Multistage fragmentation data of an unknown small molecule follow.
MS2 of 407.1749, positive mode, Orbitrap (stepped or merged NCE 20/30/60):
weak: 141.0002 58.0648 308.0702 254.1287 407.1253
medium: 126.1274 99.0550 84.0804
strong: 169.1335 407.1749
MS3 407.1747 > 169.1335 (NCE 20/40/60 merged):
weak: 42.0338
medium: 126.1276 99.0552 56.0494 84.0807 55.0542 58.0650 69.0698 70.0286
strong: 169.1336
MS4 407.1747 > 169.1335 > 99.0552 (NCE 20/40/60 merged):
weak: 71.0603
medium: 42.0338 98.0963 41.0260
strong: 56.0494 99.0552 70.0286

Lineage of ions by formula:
C19H27N4O4S+ -(C10H10N2O3S)-> C9H17N2O+ -(C5H10)-> C4H7N2O+
Precursor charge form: [M+H]+. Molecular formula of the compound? C19H26N4O4S. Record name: 3-[2-(BENZENESULFONYL)ETHYL]-N-[2-(4-METHYLPIPERIDIN-1-YL)ETHYL]-1,2,4-OXADIAZOLE-5-CARBOXAMIDE. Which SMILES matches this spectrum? CC1CCN(CCNC(=O)c2nc(CCS(=O)(=O)c3ccccc3)no2)CC1.
